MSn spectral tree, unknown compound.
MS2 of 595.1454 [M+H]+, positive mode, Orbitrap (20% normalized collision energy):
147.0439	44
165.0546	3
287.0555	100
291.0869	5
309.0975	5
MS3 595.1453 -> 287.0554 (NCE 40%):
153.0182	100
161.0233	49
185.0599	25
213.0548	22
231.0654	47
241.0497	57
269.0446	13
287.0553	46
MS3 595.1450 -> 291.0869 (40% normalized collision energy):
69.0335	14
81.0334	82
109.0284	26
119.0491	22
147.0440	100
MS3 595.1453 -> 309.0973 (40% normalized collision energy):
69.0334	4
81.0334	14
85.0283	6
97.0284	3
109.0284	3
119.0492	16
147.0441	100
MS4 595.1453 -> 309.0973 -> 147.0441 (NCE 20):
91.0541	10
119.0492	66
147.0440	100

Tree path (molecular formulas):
C30H27O13+ -(C15H16O7)-> C15H11O6+
C30H27O13+ -(C15H12O7)-> C15H15O6+
C30H27O13+ -(C15H10O6)-> C15H17O7+ -(C6H10O5)-> C9H7O2+
1. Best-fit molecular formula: C30H26O13
2. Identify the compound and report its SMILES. O=C(C=Cc1ccc(O)cc1)OCC1OC(Oc2ccc3c(=O)cc(-c4ccc(O)c(O)c4)oc3c2O)C(O)C(O)C1O
